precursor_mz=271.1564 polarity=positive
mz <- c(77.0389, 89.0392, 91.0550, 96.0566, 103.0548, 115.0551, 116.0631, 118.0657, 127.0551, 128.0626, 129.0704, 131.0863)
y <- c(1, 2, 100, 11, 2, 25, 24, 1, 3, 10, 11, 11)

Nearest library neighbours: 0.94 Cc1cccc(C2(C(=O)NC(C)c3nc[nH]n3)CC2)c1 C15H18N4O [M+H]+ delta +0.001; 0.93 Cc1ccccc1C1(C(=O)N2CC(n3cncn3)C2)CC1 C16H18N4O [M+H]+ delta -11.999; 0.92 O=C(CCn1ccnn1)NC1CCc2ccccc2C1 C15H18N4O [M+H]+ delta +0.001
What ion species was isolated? [M+H]+
Neutral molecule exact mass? 270.1481
Possible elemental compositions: C15H18N4O (+3.9 ppm), C10H18F4N4 (+8.8 ppm), C8H15FN10 (+9.6 ppm); 16 CHNOPSFCl formulas within 10 ppm
Give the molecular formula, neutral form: C15H18N4O
Which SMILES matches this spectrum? CCC1c2ccccc2CN1C(=O)Cc1nc(C)n[nH]1
Q: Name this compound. 1-(1-ethyl-2,3-dihydro-1H-isoindol-2-yl)-2-(3-methyl-1H-1,2,4-triazol-5-yl)ethan-1-one
Instrument: Bruker timsTOF Pro 2
Collision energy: 60 eV
